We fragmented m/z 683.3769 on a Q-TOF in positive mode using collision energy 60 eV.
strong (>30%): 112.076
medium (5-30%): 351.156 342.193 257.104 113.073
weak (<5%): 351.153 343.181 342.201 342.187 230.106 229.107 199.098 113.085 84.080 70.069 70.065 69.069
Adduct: [2M+H]+
Neutral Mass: 341.1852
Formula: C18H23N5O2
Fragments: 342.193 C18H24N5O2+, 257.104 C13H13N4O2+, 229.107 C12H13N4O+, 112.076 C6H10NO+, 69.069 C5H9+
Rdbe: 10
Smiles: O=C(N1CCCCC1)N1CCN(c2cc(=O)n3ccccc3n2)CC1
